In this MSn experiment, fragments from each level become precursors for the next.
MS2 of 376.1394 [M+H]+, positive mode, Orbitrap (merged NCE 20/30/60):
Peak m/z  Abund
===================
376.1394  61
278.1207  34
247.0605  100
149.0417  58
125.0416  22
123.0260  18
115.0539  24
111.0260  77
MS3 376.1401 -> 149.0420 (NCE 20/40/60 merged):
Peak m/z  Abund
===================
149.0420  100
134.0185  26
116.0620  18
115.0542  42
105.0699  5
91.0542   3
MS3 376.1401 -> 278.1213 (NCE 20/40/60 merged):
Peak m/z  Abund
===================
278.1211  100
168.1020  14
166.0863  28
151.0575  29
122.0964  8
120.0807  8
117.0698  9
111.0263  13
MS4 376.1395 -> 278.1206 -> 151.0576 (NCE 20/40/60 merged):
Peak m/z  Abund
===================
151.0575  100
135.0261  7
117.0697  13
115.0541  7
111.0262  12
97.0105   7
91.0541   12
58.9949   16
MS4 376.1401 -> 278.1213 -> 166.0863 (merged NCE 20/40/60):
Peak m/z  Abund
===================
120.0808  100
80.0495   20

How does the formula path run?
C20H26NO2S2+ -(C11H17NO2S)-> C9H9S+
C20H26NO2S2+ -(C5H6S)-> C15H20NO2S+ -(C6H9NO2)-> C9H11S+
Formula: C20H25NO2S2
Class: Piperidinecarboxylic acids and derivatives
Smiles: Cc1ccsc1C(=CCCN1CCCC(C(=O)O)C1)c1sccc1C
Name: tiagabine
